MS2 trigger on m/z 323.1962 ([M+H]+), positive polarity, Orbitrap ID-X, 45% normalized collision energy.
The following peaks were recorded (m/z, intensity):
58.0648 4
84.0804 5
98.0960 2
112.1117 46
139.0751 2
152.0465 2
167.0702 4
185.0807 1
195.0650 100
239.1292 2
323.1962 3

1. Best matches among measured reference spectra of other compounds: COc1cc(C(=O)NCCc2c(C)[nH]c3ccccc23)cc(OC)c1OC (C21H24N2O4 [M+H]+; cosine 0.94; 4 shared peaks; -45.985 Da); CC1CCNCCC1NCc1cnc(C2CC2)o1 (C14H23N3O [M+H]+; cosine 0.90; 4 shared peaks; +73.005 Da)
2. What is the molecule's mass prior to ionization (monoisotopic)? 322.1893
3. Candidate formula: C17H26N2O4
4. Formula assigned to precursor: C17H27N2O4+
5. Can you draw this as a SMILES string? CCN1CCCC1CNC(=O)c1cc(OC)c(OC)c(OC)c1
